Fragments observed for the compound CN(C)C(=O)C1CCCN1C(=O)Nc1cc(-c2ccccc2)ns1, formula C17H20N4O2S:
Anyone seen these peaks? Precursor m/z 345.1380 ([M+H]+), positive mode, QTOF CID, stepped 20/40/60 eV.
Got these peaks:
peak  Ion m/z  Relative intensity %  assignment
1  70.066  5.8  C4H8N+
2  85.970  2.0
3  99.986  5.5
4  143.119  40.7  C7H15N2O+
5  160.022  4.0  C9H6NS+
6  203.028  100.0  C10H7N2OS+
7  300.080  4.6  C15H14N3O2S+
Collision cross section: 184.1
